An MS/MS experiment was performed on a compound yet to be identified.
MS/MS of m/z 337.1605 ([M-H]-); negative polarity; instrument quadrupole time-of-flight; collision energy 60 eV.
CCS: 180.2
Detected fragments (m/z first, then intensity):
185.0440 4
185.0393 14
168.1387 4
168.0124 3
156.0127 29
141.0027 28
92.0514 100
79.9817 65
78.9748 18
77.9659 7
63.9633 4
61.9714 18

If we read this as [M-H]-, the neutral should be 337.1605 + 1.0073 = 338.1678 Da.
Exam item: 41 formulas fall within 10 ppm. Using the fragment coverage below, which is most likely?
C14H27FN2O4S +0.7 ppm, 98%
C13H25F2N4O2P -1.6 ppm, 89%
C17H26N2O3S +4.0 ppm, 100%
C11H27N6O2PS +7.1 ppm, 100%
C10H23FN8O2S +8.6 ppm, 100%
Result: C17H26N2O3S (+4.0 ppm, RDBE 6). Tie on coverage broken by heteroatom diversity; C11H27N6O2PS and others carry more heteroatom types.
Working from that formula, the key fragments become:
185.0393 C7H9N2O2S-, loss of C10H16O
168.1387 C10H18NO-, loss of C7H7NO2S
156.0127 C6H6NO2S-, loss of C11H19NO
141.0027 C6H5O2S-, loss of C11H20N2O
92.0514 C6H6N-, loss of C11H19NO3S
79.9817 H2NO2S-, loss of C17H23NO
78.9748 HNO2S-, loss of C17H24NO
77.9659 NO2S-, loss of C17H25NO
61.9714 NOS-, loss of C17H25NO2
Cleaved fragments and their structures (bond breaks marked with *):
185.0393 *NCc1ccccc1S(N)(=O)=O
168.1387 *NC(=O)C1(C)CCC(C)C1(C)C
156.0127 *c1ccccc1S(N)(=O)=O
141.0027 *c1ccccc1S(*)(=O)=O
Solution: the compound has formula C17H26N2O3S and SMILES CC1CCC(C)(C(=O)NCc2ccccc2S(N)(=O)=O)C1(C)C.
